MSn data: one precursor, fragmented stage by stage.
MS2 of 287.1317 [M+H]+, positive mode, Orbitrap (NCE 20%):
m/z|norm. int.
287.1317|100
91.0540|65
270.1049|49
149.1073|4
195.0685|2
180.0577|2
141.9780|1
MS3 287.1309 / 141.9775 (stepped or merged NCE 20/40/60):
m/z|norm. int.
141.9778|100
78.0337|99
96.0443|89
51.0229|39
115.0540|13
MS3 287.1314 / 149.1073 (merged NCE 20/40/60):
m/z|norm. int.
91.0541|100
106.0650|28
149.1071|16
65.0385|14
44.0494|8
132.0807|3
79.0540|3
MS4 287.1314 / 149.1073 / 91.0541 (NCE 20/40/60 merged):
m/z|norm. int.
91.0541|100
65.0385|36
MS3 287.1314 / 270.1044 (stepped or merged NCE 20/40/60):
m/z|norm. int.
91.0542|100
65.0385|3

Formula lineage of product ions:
C17H20ClN2+, minus C8H7Cl gives C9H13N2+, minus C2H6N2 gives C7H7+
C17H20ClN2+, minus H3N gives C17H17ClN+
FORMULA: C17H19ClN2
SMILES: NC1CN(Cc2ccccc2)CC1c1ccc(Cl)cc1
